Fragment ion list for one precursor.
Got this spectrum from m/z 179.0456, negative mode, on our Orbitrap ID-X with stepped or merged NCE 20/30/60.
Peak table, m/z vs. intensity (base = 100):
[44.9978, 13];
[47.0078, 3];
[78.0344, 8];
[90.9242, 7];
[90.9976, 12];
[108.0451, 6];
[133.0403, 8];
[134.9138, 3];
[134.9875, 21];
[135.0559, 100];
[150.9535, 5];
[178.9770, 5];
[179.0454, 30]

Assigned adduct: [M-H]-. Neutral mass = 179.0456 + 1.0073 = 180.0529 Da.
At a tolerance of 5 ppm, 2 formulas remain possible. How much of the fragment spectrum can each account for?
C6H10F2N2S -2.2 ppm, 4%
C8H8N2O3 -3.4 ppm, 72%
Annotation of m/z 135.0559 as C7H7N2O- requires C8H8N2O3; C6H10F2N2S cannot supply it.
best_formula=C8H8N2O3 ppm_error=-3.4 rdbe=6
Top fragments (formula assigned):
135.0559 C7H7N2O-, loss of carbon dioxide (CO2)
133.0403 C7H5N2O-, loss of formic acid (or H2O + CO) (CH2O2)
108.0451 C6H6NO-, loss of C2HNO2
78.0344 C5H4N-, loss of C3H3NO3
44.9978 CHO2-, loss of C7H6N2O
Superclass/class: Organic acids and derivatives > Carboxylic acids and derivatives > Amino acids, peptides, and analogues
Identification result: Nicotinuric acid (C8H8N2O3) with SMILES O=C(O)CNC(=O)c1cccnc1.
